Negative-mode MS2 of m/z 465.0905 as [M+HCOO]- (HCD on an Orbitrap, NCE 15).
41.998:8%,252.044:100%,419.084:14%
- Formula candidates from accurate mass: C18H20N4O4S2 (-0.7 ppm), C8H22Cl2F3N8O2P (-2.3 ppm), C11H26ClN6O3PS2 (-2.6 ppm), C23H17ClF4O (+4.5 ppm); 139 CHNOPSFCl formulas within 5 ppm
- Write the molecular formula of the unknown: C18H20N4O4S2
- Proposed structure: CCC(NC(=O)c1nnc(-c2ccc(S(=O)(=O)N(C)C)cc2)o1)c1cccs1
- Which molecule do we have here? 5-[4-(DIMETHYLSULFAMOYL)PHENYL]-N-[1-(THIOPHEN-2-YL)PROPYL]-1,3,4-OXADIAZOLE-2-CARBOXAMIDE
